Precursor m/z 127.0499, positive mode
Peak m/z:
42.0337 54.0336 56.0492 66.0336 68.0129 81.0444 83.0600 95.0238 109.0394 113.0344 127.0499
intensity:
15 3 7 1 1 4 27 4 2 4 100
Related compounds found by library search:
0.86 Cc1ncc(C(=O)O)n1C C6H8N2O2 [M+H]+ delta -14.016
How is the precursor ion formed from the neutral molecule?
[M+H]+
Exact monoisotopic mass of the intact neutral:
126.0429
Formulas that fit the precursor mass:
C5H6N2O2 (-2.4 ppm)
What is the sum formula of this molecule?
C5H6N2O2
Product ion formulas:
113.0344 C4H5N2O2+; 95.0238 C4H3N2O+; 83.0600 C4H7N2+; 81.0444 C4H5N2+
Substructures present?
carboxylic acid; imidazole
Can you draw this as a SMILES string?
Cn1cncc1C(=O)O
Instrument:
Orbitrap ID-X, MSn scans merged into one pseudo-MS2
Energy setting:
stepped or merged NCE 20/40/45/60
